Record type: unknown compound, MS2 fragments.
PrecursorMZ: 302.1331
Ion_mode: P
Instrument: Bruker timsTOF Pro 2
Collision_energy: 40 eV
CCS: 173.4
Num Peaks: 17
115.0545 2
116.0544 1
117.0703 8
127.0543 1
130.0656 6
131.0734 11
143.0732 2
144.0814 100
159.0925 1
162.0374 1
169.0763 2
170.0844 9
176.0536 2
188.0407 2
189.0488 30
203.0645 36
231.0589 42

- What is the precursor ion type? [M+H]+
- Neutral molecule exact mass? 301.1249
- Precursor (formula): C16H20N3OS+
- Key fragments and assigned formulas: 231.0589 C12H11N2OS+, 203.0645 C11H11N2S+, 189.0488 C10H9N2S+
- Assignment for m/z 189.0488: C10H9N2S+
- Which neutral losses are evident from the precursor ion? C4H9N (pyrrolidine) to 231.0589
- Formula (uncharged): C16H19N3OS
- Unsaturation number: 9
- Annotated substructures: amide, thioether, benzene ring, pyrrolidine, imidazole
- What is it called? 2-{[1-(3-methylphenyl)-1H-imidazol-2-yl]sulfanyl}-1-(pyrrolidin-1-yl)ethan-1-one
- Connectivity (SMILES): O=C(CSc1nccn1-c1cccc(C)c1)N1CCCC1
